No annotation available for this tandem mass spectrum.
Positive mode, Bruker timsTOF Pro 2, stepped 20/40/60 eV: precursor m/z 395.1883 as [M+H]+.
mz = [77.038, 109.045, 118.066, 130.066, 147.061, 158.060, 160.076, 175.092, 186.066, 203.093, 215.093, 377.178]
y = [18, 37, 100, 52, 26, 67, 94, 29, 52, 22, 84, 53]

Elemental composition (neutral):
C22H23FN4O2
Which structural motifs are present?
amide, alcohol, benzene ring, piperidine, aryl fluoride
Structure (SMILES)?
Cc1c(C(=O)N2CCC(O)(Cc3cccc(F)c3)CC2)nnn1-c1ccccc1
